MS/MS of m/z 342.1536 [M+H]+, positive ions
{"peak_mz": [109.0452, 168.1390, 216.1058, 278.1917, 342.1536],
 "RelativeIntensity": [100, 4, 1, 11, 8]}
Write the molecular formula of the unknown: C17H24FNO3S. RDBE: 6. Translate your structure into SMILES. CC(C(=O)NCC1CCCCC1)S(=O)(=O)Cc1ccc(F)cc1. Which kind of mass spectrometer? Bruker timsTOF Pro 2. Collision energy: 20 eV. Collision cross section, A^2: 177.8.
